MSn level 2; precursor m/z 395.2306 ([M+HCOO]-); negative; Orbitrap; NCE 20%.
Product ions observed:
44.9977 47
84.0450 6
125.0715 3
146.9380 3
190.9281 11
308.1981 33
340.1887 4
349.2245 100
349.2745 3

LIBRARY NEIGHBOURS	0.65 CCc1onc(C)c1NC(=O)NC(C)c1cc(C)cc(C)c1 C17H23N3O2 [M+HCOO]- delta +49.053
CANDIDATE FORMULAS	C11H30N10OS (-0.2 ppm), C15H31FN4O4 (-1.5 ppm), C18H30N4O3 (+1.7 ppm), C18H38O2S2 (+3.1 ppm), C13H31ClN8O (+4.2 ppm); 9 CHNOPSFCl formulas within 5 ppm
FORMULA	C18H30N4O3
FRAGMENTS	349.2245 C18H29N4O3-; 308.1981 C16H26N3O3-; 125.0715 C6H9N2O-; 84.0450 C4H6NO-
NEUTRAL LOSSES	CH2O2 (formic acid from the adduct) to 349.2245
GROUPS	tertiary amine, urea, morpholine
SMILES	N(C(=O)NCC1(N2CCOCC2)CCCCC1)c1c(C)noc1CC
